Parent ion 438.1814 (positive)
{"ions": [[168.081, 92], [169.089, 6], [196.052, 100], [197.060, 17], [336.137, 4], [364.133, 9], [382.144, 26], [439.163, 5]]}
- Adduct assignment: [M+H]+
- what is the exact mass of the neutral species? 437.1739
- Possible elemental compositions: C27H23N3O3 (+0.4 ppm), C16H29Cl2F4N5 (+1.2 ppm), C16H34ClF2N3O2S2 (-1.8 ppm), C11H23F4N9O5 (-3.9 ppm), C13H30Cl2FN7O4 (+4.8 ppm); 89 CHNOPSFCl formulas within 5 ppm
- Give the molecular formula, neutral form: C27H23N3O3
- Note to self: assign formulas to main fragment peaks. 197.060 C13H9O2+; 196.052 C13H8O2+; 168.081 C12H10N+
- Present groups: amide, carbamate, benzene ring, pyridine
- Deduced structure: CN(Cc1cccc(-c2ccncc2)c1)C(=O)Oc1ccc(-c2ccc(C(N)=O)cc2)cc1
- Instrument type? Orbitrap ID-X
- Which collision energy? 45% (normalized)
